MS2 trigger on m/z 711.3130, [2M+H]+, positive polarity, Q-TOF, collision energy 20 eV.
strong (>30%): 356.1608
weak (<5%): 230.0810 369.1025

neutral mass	355.1532
precursor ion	C38H43N6O8+
fragments	356.1608 C19H22N3O4+; 230.0810 C13H12NO3+
formula	C19H21N3O4
smiles	Cc1cc(CN(C)C(=O)c2ccc(OCc3c(C)noc3C)cc2)no1
